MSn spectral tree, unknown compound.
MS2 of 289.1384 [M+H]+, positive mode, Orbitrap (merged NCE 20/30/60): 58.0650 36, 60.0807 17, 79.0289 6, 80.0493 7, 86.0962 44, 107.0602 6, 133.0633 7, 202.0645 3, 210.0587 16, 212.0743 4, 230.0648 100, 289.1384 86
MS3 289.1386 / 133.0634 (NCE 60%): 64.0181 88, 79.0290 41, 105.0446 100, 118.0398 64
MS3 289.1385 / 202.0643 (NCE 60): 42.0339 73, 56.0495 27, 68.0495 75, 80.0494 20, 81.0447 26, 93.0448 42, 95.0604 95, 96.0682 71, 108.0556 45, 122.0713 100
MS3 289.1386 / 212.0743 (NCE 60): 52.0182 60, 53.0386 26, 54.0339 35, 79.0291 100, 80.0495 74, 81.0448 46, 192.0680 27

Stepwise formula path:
C11H16F3N6+, minus C3H8FN gives C8H8F2N5+
FORMULA	C11H15F3N6
SMILES	CCN(C)CCNc1ccc2nnc(C(F)(F)F)n2n1
